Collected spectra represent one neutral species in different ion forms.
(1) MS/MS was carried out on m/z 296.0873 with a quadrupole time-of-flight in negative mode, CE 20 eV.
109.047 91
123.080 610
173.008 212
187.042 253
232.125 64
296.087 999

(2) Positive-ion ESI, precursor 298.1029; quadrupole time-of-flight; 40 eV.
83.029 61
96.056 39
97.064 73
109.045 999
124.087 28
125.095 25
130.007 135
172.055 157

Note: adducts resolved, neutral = 297.0946 from 296.0873 as [M-H]-, 297.0956 from 298.1029 as [M+H]+.
- Which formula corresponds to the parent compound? C13H16FN3O2S
- Interpreted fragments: from the [M-H]- precursor, 187.042 C6H9N3O2S-, 173.008 C7H6FO2S-, 109.047 C7H6F-
- SMILES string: CCCc1cc(NS(=O)(=O)Cc2cccc(F)c2)n[nH]1
- Which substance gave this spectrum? 1-(3-fluorophenyl)-N-(5-propyl-1H-pyrazol-3-yl)methanesulfonamide
